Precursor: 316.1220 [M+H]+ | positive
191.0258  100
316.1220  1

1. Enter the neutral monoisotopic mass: 315.1138
2. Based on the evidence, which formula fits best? C17H18ClN3O
3. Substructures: secondary amine; benzene ring; furan; imidazole; aryl chloride
4. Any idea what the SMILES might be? Clc1cccc(-c2ccc(CNCCCn3ccnc3)o2)c1
5. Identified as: N-{[5-(3-chlorophenyl)-2-furyl]methyl}-N-[3-(1H-imidazol-1-yl)propyl]amine
6. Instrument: Orbitrap ID-X
7. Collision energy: NCE 30%
